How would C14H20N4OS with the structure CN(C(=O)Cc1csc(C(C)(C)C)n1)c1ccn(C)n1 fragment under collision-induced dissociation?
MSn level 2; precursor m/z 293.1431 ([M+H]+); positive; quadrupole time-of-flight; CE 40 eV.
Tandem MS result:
112.0873 (100) 154.0689 (62) 98.0065 (40) 97.0640 (33) 182.0638 (17) 96.0561 (5) 112.0224 (4) 70.9957 (4) 110.0716 (2) 167.0407 (2)
Collision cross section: 172.0
